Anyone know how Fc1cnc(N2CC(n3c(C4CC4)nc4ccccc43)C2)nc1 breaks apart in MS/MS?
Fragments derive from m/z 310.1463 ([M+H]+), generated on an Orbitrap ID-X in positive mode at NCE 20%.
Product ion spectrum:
large, over 30%: [152.0618 [C7H7FN3+], 310.1462 [C17H17FN5+]]
medium, 5 to 30%: [185.1075 [C12H13N2+]]
small, up to 5%: [124.0304 [C5H3FN3+]]
